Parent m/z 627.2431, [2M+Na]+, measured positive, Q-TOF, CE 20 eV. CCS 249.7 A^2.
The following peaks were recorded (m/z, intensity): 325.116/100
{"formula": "C16H18N2O4", "fragments": "325.116 C16H18N2NaO4+"}
